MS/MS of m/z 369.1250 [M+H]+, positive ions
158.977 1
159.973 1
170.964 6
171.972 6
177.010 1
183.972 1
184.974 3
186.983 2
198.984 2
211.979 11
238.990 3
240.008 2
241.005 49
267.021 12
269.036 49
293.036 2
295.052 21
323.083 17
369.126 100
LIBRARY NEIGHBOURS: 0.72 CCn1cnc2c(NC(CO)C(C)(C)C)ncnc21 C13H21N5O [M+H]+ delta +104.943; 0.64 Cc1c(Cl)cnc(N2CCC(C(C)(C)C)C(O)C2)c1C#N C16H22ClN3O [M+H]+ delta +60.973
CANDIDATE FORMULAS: C12H19ClF2N6O3 (+0.5 ppm), C17H22Cl2N4O (+1.8 ppm), C15H18ClFN6O2 (+3.7 ppm); 123 CHNOPSFCl formulas within 10 ppm
FORMULA: C17H22Cl2N4O
FRAGMENTS: 323.083 C15H17Cl2N4+, 295.052 C13H13Cl2N4+, 269.036 C11H11Cl2N4+, 267.021 C11H9Cl2N4+, 241.005 C9H7Cl2N4+
NEUTRAL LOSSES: C2H6O (ethanol) to 323.083
GROUPS: benzene ring; piperidine; aryl chloride
SMILES: CCOC1CCN(c2nnc(-c3ccc(Cl)cc3Cl)n2CC)CC1
INSTRUMENT: Bruker timsTOF Pro 2
COLLISION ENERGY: stepped 20/40/60 eV
CCS: 187.1
